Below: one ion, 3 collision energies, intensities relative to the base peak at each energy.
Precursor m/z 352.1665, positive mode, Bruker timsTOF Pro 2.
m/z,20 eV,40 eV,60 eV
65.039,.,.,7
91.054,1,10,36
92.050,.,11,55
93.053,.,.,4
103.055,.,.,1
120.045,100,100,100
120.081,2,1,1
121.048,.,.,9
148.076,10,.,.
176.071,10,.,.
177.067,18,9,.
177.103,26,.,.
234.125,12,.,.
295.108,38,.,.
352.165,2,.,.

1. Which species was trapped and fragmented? [M+H]+
2. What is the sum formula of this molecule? C20H21N3O3
3. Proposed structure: O=C(Cc1ccccc1)NCC(=O)Nc1ccc(C(=O)NC2CC2)cc1
4. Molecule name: N-cyclopropyl-4-[2-(2-phenylacetamido)acetamido]benzamide
